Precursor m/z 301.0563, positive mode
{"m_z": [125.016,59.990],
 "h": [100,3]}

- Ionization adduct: [M+H]+
- Neutral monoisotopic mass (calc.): 300.0488
- Formulas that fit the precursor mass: C16H13ClN2S (+0.8 ppm), C15H15Cl2FO (+2.1 ppm), C12H14FN2O2PS (-2.5 ppm), C12H12O9 (+3.0 ppm); 31 CHNOPSFCl formulas within 5 ppm
- Assigned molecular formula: C16H13ClN2S
- Deduce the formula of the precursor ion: C16H14ClN2S+
- Fragment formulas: 125.016 C7H6Cl+
- Degree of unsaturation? 11
- Which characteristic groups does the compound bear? benzene ring, indole, aryl chloride
- Assigned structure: NC(=S)c1cn(Cc2ccc(Cl)cc2)c2ccccc12
- Which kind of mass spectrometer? Orbitrap ID-X
- Energy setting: 60% (normalized)
